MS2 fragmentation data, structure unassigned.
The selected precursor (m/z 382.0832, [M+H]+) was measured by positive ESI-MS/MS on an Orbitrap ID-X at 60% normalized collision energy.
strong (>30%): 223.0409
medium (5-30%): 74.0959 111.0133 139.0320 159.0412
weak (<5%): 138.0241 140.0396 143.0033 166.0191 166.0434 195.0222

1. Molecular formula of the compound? C17H14F3N3O2S
2. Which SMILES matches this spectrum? FC(F)(F)c1cccc(CSc2ccnc3c2c(=O)n(C)c(=O)n3C)c1
